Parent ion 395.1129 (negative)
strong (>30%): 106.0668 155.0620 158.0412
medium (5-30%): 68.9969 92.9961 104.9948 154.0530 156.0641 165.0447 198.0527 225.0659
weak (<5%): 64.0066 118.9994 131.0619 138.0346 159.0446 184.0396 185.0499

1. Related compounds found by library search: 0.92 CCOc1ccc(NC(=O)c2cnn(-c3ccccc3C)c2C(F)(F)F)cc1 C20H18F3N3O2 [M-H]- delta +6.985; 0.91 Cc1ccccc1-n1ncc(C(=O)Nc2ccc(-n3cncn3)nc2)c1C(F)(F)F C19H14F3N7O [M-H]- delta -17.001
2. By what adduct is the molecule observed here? [M-H]-
3. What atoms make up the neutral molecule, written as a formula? C21H15F3N4O
4. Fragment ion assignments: 225.0659 C11H8F3N2-, 155.0620 C10H7N2-, 68.9969 CF3-
5. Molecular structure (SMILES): Cc1ccccc1-n1ncc(C(=O)Nc2ccc3ncccc3c2)c1C(F)(F)F
6. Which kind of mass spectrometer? Bruker timsTOF Pro 2
7. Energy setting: 60 eV
8. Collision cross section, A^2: 194.7
